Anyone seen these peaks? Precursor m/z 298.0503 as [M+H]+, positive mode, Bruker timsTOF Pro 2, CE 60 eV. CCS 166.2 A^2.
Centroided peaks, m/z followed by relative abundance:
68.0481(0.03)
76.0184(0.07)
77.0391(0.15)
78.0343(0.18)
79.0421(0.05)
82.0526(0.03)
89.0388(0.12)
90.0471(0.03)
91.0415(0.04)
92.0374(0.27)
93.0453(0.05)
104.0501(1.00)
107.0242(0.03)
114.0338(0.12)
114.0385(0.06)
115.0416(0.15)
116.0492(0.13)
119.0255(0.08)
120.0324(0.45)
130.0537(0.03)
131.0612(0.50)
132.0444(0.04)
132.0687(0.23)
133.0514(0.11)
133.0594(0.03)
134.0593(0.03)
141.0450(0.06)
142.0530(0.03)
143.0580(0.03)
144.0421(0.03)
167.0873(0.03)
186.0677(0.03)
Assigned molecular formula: C11H11N3O5S. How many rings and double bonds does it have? 8. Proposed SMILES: O=C(O)CNS(=O)(=O)c1cnc2onc(C3CC3)c2c1. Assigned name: 2-{3-cyclopropyl-[1,2]oxazolo[5,4-b]pyridine-5-sulfonamido}acetic acid.
